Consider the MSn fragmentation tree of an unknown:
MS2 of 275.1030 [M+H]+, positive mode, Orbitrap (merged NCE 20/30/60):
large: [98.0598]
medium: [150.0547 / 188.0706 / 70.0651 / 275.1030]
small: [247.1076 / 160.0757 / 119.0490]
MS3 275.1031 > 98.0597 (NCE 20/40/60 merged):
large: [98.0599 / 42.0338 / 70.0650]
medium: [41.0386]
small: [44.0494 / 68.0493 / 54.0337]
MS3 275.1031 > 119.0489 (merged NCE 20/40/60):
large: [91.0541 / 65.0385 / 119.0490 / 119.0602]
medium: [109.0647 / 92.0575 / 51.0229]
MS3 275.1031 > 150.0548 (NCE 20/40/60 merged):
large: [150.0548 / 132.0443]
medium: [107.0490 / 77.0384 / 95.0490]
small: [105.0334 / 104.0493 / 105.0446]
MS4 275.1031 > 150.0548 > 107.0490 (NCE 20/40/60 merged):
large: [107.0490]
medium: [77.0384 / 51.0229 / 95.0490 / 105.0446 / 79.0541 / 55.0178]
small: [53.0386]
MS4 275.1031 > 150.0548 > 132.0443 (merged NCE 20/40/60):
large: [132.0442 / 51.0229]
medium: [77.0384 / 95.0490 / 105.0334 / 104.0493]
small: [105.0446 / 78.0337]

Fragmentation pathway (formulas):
C14H15N2O4+ -(C9H7NO3)-> C5H8NO+
C14H15N2O4+ -(C6H8N2O3)-> C8H7O+
C14H15N2O4+ -(C6H7NO2)-> C8H8NO2+ -(CHNO)-> C7H7O+
C14H15N2O4+ -(C6H7NO2)-> C8H8NO2+ -(H2O)-> C8H6NO+
1. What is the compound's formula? C14H14N2O4
2. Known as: 3-(6-Hydroxy-1-oxoisoindolin-2-yl)-1-methylpiperidine-2,6-dione
3. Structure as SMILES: CN1C(=O)CCC(N2Cc3ccc(O)cc3C2=O)C1=O
